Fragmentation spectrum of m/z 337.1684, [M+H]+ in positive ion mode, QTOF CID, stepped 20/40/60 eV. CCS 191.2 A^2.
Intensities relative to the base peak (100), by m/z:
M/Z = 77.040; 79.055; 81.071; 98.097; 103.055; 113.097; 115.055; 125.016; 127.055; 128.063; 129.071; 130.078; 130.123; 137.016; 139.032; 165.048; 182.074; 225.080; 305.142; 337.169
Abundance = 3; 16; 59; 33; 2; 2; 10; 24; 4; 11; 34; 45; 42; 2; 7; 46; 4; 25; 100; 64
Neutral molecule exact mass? 336.1605
What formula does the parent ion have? C18H26ClN2O2+
Assign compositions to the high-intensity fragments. 305.142 C17H22ClN2O+; 165.048 C10H10Cl+; 81.071 C6H9+
Composition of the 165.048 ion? C10H10Cl+
Losses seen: CH4O (methanol) to 305.142
Key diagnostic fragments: 125.016 = chlorobenzyl
Identify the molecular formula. C18H25ClN2O2
Ring/double-bond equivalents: 7
Which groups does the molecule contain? methoxy, urea, benzene ring, aryl chloride
Give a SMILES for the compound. COC1CCC(NC(=O)NC2CC(c3ccc(Cl)cc3)C2)CC1
